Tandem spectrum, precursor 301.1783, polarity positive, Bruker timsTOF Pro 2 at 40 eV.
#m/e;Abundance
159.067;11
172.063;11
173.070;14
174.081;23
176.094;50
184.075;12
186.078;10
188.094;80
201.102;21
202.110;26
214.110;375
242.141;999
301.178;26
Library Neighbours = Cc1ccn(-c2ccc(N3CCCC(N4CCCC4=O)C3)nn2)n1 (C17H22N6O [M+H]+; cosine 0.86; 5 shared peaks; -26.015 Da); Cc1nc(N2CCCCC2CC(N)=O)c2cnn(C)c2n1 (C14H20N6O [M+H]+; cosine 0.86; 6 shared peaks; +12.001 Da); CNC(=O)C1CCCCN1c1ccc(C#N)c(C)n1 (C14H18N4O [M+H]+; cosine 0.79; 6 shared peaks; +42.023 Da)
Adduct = [M+H]+
Candidate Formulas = C7H22ClFN10 (+2.9 ppm), C17H23F3O (+3.1 ppm), C9H22F2N6O3 (-3.7 ppm), C15H20N6O (+3.9 ppm), C20H22F2 (+6.9 ppm); 21 CHNOPSFCl formulas within 10 ppm
Formula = C15H20N6O
Smiles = C1(CC(N)=O)CCCCN1c1ncnc2c1ncn2C1CC1
Name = 2-[1-(9-cyclopropyl-9H-purin-6-yl)piperidin-2-yl]acetamide
